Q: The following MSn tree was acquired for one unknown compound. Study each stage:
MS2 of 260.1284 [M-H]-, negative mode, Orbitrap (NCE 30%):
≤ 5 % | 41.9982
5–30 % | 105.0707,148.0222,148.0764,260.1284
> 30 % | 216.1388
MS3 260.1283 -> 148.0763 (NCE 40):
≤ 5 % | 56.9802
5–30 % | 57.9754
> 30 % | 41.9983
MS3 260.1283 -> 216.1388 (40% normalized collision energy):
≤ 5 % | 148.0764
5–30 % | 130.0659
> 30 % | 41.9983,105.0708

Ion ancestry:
C15H18NO3- -(C6H8O2)-> C9H10NO-
C15H18NO3- -(CO2)-> C14H18NO-
FORMULA	C15H19NO3
SMILES	Cc1cccc(C)c1C(=O)N1CCCC(C(=O)O)C1
